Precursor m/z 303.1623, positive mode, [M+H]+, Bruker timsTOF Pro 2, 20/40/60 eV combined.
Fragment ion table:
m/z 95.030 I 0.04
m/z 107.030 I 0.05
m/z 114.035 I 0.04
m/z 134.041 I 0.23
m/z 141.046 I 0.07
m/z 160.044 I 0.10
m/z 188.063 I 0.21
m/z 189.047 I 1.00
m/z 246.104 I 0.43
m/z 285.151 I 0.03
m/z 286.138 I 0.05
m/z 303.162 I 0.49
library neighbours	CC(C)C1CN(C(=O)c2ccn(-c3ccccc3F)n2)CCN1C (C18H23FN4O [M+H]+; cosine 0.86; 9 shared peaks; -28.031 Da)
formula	C16H19FN4O
fragments	286.138 C16H17FN3O+, 246.104 C13H13FN3O+, 189.047 C10H6FN2O+, 188.063 C10H7FN3+, 160.044 C9H5FN2+
neutral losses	H3N (ammonia) to 286.138
groups	amide; secondary amine; benzene ring; piperazine; pyrazole; aryl fluoride
smiles	CC1CN(C(=O)c2ccn(-c3ccccc3F)n2)CC(C)N1
